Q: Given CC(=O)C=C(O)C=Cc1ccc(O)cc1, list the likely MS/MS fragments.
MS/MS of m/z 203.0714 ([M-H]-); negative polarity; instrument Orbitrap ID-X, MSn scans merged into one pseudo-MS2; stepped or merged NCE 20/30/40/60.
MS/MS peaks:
strong (>30%): 117.0345 [C8H5O-] 119.0501 [C8H7O-] 145.0294
medium (5-30%): 93.0345 [C6H5O-] 161.0606 [C10H9O2-] 203.0711 [C12H11O3-]
weak (<5%): 89.0396 [C7H5-] 118.0424 [C8H6O-]
